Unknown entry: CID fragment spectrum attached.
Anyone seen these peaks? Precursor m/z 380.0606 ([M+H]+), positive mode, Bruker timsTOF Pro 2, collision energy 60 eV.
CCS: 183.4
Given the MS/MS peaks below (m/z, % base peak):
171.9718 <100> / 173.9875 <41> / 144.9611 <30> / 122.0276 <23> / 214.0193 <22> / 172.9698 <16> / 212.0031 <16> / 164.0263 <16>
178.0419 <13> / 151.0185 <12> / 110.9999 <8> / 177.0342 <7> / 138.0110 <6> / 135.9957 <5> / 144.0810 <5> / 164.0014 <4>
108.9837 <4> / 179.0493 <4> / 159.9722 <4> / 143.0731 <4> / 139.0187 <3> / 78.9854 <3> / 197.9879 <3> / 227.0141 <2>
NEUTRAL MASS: 379.0524
PRECURSOR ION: C14H20Cl2N3O3S+
FRAGMENTS: 212.0031 C10H8Cl2N+, 178.0419 C10H9ClN+, 173.9875 C7H6Cl2N+, 171.9718 C7H4Cl2N+, 164.0263 C9H7ClN+, 144.9611 C6H3Cl2+, 122.0276 C3H8NO2S+, 110.9999 C6H4Cl+
FORMULA: C14H19Cl2N3O3S
RDBE: 6
GROUPS: amide; aniline nitrogen; sulfonamide; benzene ring; pyrrolidine; aryl chloride
SMILES: CN(CC(=O)NC1CCN(c2ccc(Cl)cc2Cl)C1)S(C)(=O)=O
NAME: N-[1-(2,4-dichlorophenyl)pyrrolidin-3-yl]-2-(N-methylmethanesulfonamido)acetamide
